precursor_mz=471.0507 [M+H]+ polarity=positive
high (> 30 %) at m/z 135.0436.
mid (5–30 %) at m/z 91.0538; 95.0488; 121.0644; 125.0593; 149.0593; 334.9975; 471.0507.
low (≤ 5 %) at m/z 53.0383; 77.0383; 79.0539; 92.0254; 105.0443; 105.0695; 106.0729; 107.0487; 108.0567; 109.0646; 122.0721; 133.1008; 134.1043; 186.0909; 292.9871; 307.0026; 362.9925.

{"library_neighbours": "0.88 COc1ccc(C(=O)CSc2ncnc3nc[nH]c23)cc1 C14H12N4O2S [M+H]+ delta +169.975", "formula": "C22H18N2O4S3", "fragments": "149.0593 C9H9O2+, 135.0436 C8H7O2+, 121.0644 C8H9O+, 95.0488 C6H7O+, 91.0538 C7H7+", "diagnostic_ions": "135.0436 = methylenedioxybenzyl or methoxybenzoyl; 77.0383 = phenyl", "groups": "ketone; methoxy; nitrile; thioether; benzene ring", "name": "3,5-bis{[2-(3-methoxyphenyl)-2-oxoethyl]sulfanyl}-4-isothiazolecarbonitrile", "smiles": "COc1cccc(C(=O)CSc2nsc(SCC(=O)c3cccc(OC)c3)c2C#N)c1", "instrument": "Orbitrap ID-X", "collision_energy": "NCE 20/30/60 merged"}
